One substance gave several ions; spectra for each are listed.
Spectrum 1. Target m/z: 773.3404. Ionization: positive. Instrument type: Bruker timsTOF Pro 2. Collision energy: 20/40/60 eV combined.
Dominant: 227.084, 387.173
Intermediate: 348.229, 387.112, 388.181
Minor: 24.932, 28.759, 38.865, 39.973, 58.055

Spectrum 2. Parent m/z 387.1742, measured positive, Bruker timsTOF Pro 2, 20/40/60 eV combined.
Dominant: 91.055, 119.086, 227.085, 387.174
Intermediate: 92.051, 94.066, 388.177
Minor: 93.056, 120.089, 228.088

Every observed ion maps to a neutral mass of 386.1666 from 773.3404 as [2M+H]+, 386.1669 from 387.1742 as [M+H]+.
Formula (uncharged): C21H26N2O3S. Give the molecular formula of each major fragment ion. from the [M+H]+ precursor, 119.086 C9H11+, 94.066 C6H8N+, 92.051 C6H6N+. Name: N-(1,1-dioxo-1lambda6-thiolan-3-yl)-3-methyl-3-phenyl-N-[(pyridin-3-yl)methyl]butanamide. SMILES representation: CC(C)(CC(=O)N(Cc1cccnc1)C1CCS(=O)(=O)C1)c1ccccc1.
